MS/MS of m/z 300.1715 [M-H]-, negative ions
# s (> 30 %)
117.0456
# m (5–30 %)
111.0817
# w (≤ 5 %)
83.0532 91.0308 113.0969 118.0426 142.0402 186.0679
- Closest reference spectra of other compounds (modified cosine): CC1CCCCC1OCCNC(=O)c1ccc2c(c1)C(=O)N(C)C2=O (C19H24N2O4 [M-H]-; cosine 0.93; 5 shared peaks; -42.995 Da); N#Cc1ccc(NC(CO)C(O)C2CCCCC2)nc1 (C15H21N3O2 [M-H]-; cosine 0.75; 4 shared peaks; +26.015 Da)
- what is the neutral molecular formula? C17H23N3O2
- Top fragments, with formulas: 186.0679 C10H8N3O-; 142.0402 C8H4N3-; 117.0456 C7H5N2-; 113.0969 C7H13O-; 111.0817 C7H11O-
- How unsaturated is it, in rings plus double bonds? 8
- Groups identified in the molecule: amide, pyridine, imidazole
- Annotation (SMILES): O=C(NCCOC1CCCCCC1)c1ccc2nccn2c1
- Instrument: Bruker timsTOF Pro 2
- CE: 40 eV
- Collision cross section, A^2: 179.5
